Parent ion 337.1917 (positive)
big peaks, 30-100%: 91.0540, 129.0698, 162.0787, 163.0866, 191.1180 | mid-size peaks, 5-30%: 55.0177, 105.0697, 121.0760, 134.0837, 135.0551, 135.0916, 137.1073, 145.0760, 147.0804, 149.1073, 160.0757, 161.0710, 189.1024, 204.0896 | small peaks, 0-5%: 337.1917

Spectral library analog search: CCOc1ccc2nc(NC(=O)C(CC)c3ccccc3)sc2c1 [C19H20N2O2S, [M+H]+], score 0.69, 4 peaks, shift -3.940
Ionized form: [M+H]+
Molecular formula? C21H24N2O2
Exercise: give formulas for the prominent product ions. 191.1180 C11H15N2O+; 163.0866 C9H11N2O+; 162.0787 C9H10N2O+; 129.0698 C10H9+; 91.0540 C7H7+
Motif-indicating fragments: 91.0540 = benzyl/tropylium
Functional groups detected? amide, lactam, benzene ring
SMILES: CCN1C(=O)CCc2cc(NC(=O)CCCc3ccccc3)ccc21
Which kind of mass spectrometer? Orbitrap ID-X
Energy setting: NCE 60
